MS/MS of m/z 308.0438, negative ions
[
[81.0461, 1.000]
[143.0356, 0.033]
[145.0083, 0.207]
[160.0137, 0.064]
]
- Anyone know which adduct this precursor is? [M-H]-
- Formulas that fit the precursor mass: C11H14ClF2N3OS (-1.1 ppm), C9H10F3N5O2S (+1.1 ppm), C12H17Cl2NO4 (-7.7 ppm), C11H8F5N3O2 (-8.4 ppm), C13H11NO8 (+8.4 ppm); 66 CHNOPSFCl formulas within 10 ppm
- Give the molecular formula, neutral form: C9H10F3N5O2S
- Assign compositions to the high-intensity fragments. 145.0083 C4H5N2O2S-; 81.0461 C4H5N2-
- Structure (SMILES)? c1(C(F)(F)F)nn(C)cc1NS(=O)(=O)c1cnn(C)c1
- MS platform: Bruker timsTOF Pro 2
- Collision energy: 60 eV
- Collision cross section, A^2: 162.2
